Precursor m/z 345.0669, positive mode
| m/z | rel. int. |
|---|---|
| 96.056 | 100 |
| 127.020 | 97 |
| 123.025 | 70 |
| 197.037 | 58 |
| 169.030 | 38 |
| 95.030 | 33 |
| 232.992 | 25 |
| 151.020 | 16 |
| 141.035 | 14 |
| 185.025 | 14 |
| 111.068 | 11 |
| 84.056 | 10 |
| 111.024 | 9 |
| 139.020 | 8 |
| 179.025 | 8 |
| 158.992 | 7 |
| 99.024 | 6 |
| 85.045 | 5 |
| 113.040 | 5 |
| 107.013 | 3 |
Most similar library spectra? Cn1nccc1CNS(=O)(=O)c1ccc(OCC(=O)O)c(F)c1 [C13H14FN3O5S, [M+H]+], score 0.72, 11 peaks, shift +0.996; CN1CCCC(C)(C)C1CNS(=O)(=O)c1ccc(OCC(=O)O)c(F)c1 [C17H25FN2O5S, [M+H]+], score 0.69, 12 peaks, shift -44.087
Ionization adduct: [M+H]+
Which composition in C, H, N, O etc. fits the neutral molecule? C12H13FN4O5S
Please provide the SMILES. Cn1ncnc1CNS(=O)(=O)c1ccc(OCC(=O)O)c(F)c1
Identity: 2-(2-fluoro-4-{[(1-methyl-1H-1,2,4-triazol-5-yl)methyl]sulfamoyl}phenoxy)acetic acid
Instrument: Bruker timsTOF Pro 2
CE: 40 eV
Collision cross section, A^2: 177.2
